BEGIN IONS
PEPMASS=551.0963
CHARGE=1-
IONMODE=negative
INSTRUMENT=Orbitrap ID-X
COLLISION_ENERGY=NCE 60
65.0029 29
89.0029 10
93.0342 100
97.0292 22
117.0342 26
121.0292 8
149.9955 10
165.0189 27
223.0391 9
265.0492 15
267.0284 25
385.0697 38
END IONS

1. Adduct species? [M-H]-
2. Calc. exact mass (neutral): 552.1056
3. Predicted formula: C31H20O10
4. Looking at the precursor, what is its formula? C31H19O10-
5. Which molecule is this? 3-[5,7-dihydroxy-2-(4-hydroxyphenyl)-4-oxochromen-8-yl]-5-hydroxy-2-(4-hydroxyphenyl)-7-methoxychromen-4-one
6. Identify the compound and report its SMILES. COc1cc(O)c2c(=O)c(-c3c(O)cc(O)c4c(=O)cc(-c5ccc(O)cc5)oc34)c(-c3ccc(O)cc3)oc2c1
